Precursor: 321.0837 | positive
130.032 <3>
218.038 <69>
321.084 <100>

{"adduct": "[M+H]+", "neutral_mass": "320.0766", "formula": "C14H16N4OS2", "groups": "amide; thioether; pyridine; thiazole", "smiles": "Cc1nc(Nc2ccccn2)sc1C(=O)N1CCSCC1", "name": "N-[4-METHYL-5-(THIOMORPHOLINE-4-CARBONYL)-1,3-THIAZOL-2-YL]PYRIDIN-2-AMINE", "instrument": "Orbitrap ID-X", "collision_energy": "NCE 20%"}
